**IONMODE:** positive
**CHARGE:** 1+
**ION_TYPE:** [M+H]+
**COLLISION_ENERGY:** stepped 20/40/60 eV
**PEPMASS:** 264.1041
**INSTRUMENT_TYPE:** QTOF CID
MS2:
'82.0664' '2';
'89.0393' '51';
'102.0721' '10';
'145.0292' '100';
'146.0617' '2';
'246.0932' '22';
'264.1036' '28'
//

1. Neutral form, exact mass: 263.0958
2. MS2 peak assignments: 246.0932 C14H13FNO2+; 102.0721 C5H9FN+; 89.0393 C4H6FO+
3. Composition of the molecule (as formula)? C14H14FNO3
4. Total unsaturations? 8
5. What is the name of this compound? [(2S,4S)-1-(1-benzofuran-2-carbonyl)-4-fluoropyrrolidin-2-yl]methanol
6. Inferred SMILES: O=C(c1cc2ccccc2o1)N1CC(F)CC1CO
